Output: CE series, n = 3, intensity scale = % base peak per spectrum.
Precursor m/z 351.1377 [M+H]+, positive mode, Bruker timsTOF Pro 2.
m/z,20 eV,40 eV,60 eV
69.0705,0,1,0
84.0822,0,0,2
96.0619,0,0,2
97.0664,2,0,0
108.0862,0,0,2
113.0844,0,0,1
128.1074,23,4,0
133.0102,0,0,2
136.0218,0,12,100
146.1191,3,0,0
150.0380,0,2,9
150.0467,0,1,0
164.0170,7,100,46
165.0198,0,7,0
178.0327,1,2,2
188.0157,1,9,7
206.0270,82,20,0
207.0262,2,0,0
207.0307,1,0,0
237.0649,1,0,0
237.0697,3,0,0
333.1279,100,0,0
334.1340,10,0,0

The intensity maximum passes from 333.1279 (C17H21N2O3S+) at low energy to 136.0218 (C7H6NS+) at high energy.
What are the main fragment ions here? 333.1279 C17H21N2O3S+, 206.0270 C10H8NO2S+, 164.0170 C8H6NOS+, 136.0218 C7H6NS+, 128.1074 C7H14NO+
What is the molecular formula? C17H22N2O4S
Give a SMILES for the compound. CN(CC1(O)CCOCC1)C(=O)CC1Sc2ccccc2NC1=O
